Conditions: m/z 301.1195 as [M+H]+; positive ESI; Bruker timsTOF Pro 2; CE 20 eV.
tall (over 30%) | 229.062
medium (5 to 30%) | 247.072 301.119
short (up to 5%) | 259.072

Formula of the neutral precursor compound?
C16H16N2O4
What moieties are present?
ester; benzene ring; pyrazole
What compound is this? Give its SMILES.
O=C(OCC1CC1)c1cc(-c2ccc3c(c2)OCCO3)n[nH]1
Known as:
cyclopropylmethyl 3-(2,3-dihydro-1,4-benzodioxin-6-yl)-1H-pyrazole-5-carboxylate
